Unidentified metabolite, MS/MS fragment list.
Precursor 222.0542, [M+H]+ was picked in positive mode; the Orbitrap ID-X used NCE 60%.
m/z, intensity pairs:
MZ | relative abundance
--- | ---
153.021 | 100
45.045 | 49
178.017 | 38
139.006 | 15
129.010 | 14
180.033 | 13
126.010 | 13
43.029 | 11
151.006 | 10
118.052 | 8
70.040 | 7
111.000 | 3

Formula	C9H8ClN5
Groups	aniline nitrogen; benzene ring; aryl chloride
Name	Chlorazanil
Smiles	Nc1ncnc(Nc2ccc(Cl)cc2)n1
